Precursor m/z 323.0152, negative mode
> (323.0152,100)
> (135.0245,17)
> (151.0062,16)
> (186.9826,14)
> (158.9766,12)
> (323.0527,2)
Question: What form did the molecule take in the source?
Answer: [M-H]-
Question: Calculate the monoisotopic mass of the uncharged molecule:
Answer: 324.0232
Question: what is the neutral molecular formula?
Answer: C15H11Cl2FN2O
Question: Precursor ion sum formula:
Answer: C15H10Cl2FN2O-
Question: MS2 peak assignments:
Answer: 186.9826 C7H5Cl2N2-, 151.0062 C7H4ClN2-
Question: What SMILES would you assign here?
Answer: O=C(Cc1ccc(F)cc1)NN=Cc1ccc(Cl)cc1Cl
Question: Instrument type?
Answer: Orbitrap ID-X
Question: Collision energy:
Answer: 20% (normalized)
